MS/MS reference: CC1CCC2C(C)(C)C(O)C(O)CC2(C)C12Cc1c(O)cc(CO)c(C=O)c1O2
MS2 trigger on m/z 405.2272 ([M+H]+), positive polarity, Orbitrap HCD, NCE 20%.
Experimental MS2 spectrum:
m/e|Intensity (%)
387.2169|100
181.0498|44
351.1956|20
369.2058|18
187.1484|13
189.1639|10
163.0392|9
405.2263|6
